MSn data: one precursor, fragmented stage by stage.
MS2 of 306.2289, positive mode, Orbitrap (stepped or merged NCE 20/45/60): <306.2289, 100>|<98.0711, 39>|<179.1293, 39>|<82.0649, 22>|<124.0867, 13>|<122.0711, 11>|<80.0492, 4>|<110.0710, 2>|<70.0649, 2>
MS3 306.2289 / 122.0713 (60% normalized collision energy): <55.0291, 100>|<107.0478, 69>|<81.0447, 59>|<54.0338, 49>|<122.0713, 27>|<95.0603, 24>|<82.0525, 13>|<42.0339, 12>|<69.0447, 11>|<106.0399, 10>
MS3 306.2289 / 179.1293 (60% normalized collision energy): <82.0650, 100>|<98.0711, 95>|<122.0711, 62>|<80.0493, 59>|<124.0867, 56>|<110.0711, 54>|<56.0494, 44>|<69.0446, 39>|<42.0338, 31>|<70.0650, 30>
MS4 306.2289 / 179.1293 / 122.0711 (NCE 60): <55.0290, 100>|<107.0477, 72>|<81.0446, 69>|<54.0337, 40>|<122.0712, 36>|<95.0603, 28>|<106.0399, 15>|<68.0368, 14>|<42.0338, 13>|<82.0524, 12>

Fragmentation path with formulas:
C16H28N5O+, minus C10H20N2O gives C6H8N3+
C16H28N5O+, minus C7H13NO gives C9H15N4+, minus C3H7N gives C6H8N3+
Give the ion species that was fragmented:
[M+H]+
Which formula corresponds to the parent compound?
C16H27N5O
Connectivity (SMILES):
Cn1ccnc1N1CCN(CC(=O)NC2CCCCC2)CC1
